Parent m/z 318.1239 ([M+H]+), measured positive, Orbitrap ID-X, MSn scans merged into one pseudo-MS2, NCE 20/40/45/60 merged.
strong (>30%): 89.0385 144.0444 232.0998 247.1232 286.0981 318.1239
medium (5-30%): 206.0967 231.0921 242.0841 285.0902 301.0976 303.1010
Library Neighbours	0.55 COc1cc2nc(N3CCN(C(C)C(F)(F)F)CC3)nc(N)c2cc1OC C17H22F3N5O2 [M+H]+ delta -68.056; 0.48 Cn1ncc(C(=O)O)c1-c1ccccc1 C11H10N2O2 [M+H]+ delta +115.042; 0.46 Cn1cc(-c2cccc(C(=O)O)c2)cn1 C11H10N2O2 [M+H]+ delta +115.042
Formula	C19H15N3O2
Fragments	286.0981 C18H12N3O+, 247.1232 C17H15N2+, 232.0998 C16H12N2+, 231.0921 C16H11N2+, 144.0444 C9H6NO+
Rdbe	14
Smiles	c1c(C2=C(c3cccc(N)c3)C(=O)NC2=O)c2ccccc2n1C
Name	CP21R7
